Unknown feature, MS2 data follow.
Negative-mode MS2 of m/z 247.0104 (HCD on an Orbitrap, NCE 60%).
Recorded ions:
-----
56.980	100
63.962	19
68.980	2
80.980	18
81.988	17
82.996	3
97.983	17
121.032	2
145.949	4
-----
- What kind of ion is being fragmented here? [M-H]-
- Propose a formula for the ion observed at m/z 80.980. C4HS-
- Fragment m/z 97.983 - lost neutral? C5H9O3S
- Formula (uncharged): C9H12O4S2
- Index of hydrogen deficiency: 4
- Name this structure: 5-(2-Methyl-propane-2-sulfonyl)-thiophene-2-carboxylic acid
- SMILES: CC(C)(C)S(=O)(=O)c1ccc(C(=O)O)s1
